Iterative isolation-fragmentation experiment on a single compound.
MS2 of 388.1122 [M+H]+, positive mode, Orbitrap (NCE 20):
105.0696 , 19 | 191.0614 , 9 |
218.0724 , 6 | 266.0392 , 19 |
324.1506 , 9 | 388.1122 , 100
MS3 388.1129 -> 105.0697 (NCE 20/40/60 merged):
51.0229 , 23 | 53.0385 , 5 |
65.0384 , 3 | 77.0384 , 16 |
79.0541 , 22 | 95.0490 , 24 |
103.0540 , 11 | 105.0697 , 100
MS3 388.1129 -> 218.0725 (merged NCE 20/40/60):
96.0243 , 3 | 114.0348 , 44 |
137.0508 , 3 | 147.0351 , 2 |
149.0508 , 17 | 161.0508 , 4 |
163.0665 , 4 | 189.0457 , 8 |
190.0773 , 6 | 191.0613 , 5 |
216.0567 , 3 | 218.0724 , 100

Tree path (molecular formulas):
C19H19FN3O3S+ -(C11H10FN3O3S)-> C8H9+
C19H19FN3O3S+ -(C8H10O2S)-> C11H9FN3O+
What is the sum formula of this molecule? C19H18FN3O3S
SMILES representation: Cc1cccc(CS(=O)(=O)N2CCc3nc4ccc(F)cn4c(=O)c3C2)c1
